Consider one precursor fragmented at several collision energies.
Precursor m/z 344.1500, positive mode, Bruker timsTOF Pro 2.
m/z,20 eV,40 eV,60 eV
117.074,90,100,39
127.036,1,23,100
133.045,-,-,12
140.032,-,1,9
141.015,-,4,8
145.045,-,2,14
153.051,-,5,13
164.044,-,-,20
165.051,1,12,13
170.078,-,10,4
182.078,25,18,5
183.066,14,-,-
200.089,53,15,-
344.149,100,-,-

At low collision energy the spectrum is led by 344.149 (C17H24F2NO2S+); at high energy, 127.036 (C7H5F2+) takes over.
Adduct: [M+H]+
Fragments: 200.089 C10H12F2NO+; 182.078 C10H10F2N+; 170.078 C9H10F2N+; 165.051 C10H7F2+; 164.044 C10H6F2+; 153.051 C9H7F2+; 145.045 C7H7F2O+; 127.036 C7H5F2+
Formula: C17H23F2NO2S
Smiles: c1(C2OCCC2NC(=O)C(SCC)C(C)C)ccc(F)c(F)c1
